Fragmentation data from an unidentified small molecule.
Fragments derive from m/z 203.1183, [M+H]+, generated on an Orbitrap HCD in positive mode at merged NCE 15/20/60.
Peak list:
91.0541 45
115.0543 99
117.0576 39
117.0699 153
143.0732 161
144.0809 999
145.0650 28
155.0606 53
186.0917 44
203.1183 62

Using [M+H]+, the arithmetic 203.1183 - 1.0073 gives 202.1110 Da for M.
Within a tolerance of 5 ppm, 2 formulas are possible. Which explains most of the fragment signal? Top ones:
C12H14N2O +2.0 ppm, 97%
C9H15FN2O2 -3.6 ppm, 0%
Annotation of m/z 144.0809 as C10H10N+ requires C12H14N2O; C9H15FN2O2 cannot supply it.
On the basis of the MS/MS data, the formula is C12H14N2O (+2.0 ppm; 7 rings and double bonds).
What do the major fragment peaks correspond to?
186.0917 C12H12NO+, loss of ammonia (H3N)
144.0809 C10H10N+, loss of C2H5NO
143.0732 C10H9N+, loss of C2H6NO
117.0576 C8H7N+, loss of C4H8NO
115.0543 C9H7+, loss of C3H8N2O
Here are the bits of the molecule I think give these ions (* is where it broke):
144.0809 *CCc1c[nH]c2ccccc12
143.0732 *CCc1c[nH]c2ccccc12
117.0576 *c1c[nH]c2ccccc12
This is N-Acetyltryptamine (C12H14N2O): CC(=O)NCCc1c[nH]c2ccccc12
npclassifier: Alkaloids > Tryptophan alkaloids > Simple indole alkaloids
Reported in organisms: Streptomyces xanthophaeus, Streptomyces djakartensis
